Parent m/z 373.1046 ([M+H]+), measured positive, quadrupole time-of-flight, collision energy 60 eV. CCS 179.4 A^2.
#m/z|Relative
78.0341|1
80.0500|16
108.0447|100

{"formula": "C16H16ClF3N4O", "fragments": "108.0447 C6H6NO+, 80.0500 C5H6N+", "smiles": "Cn1cccc1C(=O)N1CCN(c2ncc(C(F)(F)F)cc2Cl)CC1"}
